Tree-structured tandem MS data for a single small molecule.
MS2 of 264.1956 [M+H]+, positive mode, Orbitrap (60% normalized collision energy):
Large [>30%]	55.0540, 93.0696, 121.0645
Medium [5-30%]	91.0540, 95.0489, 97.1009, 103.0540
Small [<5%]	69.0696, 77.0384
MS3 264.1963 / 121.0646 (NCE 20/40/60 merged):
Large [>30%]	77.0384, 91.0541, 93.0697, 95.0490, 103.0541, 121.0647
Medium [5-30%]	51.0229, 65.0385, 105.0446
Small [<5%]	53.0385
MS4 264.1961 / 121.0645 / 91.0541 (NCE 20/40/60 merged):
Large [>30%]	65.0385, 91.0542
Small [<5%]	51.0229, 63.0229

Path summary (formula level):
C16H26NO2+, minus C8H17NO gives C8H9O+, minus CH2O gives C7H7+
Question: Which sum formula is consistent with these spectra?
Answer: C16H25NO2
Question: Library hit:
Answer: Emixustat
Question: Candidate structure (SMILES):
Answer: NCCC(O)c1cccc(OCC2CCCCC2)c1
